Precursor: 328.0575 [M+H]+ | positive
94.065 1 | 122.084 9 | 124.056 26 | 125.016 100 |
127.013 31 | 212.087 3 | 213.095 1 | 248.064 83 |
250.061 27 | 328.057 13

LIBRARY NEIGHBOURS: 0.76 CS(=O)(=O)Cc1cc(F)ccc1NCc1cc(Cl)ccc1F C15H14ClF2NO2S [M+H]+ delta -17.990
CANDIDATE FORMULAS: C15H15ClFNO2S (+1.9 ppm), C11H8F3N7S (-3.6 ppm), C9H11F2N3O8 (-3.7 ppm), C8H16ClF2NO8 (-9.3 ppm); 88 CHNOPSFCl formulas within 10 ppm
FORMULA: C15H15ClFNO2S
FRAGMENTS: 248.064 C14H12ClFN+; 212.087 C14H11FN+; 125.016 C7H6Cl+; 124.056 C7H7FN+
DIAGNOSTIC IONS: 125.016 = chlorobenzyl
SMILES: N(Cc1ccccc1Cl)c1ccc(F)cc1CS(C)(=O)=O
INSTRUMENT: Bruker timsTOF Pro 2
COLLISION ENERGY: 20 eV
CCS: 166.8
